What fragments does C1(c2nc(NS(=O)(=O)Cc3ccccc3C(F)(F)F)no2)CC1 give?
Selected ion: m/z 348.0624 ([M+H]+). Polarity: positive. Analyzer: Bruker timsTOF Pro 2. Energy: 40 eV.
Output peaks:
strong (>30%): 159.0426 [C8H6F3+]
medium (5-30%): 109.0455 134.0411 154.0471
weak (<5%): 127.0361 244.0884
